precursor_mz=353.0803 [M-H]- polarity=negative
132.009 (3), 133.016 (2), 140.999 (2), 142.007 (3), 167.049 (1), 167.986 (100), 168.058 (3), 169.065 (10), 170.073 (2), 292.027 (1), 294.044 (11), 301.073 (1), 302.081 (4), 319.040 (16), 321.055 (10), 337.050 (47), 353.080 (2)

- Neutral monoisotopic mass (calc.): 354.0884
- Possible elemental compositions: C16H11FN6O3 (-0.3 ppm), C18H15ClN4O2 (-2.2 ppm), C11H18N2O11 (-9.8 ppm); 127 CHNOPSFCl formulas within 10 ppm
- Suggest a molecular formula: C18H15ClN4O2
- Major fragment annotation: 337.050 C17H10ClN4O2-, 321.055 C17H10ClN4O-, 319.040 C17H8ClN4O-, 302.081 C17H10N4O2-, 168.058 C10H6N3-, 167.986 C7H3ClNO2-
- SMILES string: c1cncc(Nc2cccc(C(=O)Nc3ccc(Cl)cc3OC)c2)n1
- Common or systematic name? N-(4-chloro-2-methoxyphenyl)-3-[(pyrazin-2-yl)amino]benzamide
- Instrument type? Bruker timsTOF Pro 2
- Energy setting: 40 eV
- Collision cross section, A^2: 183.8
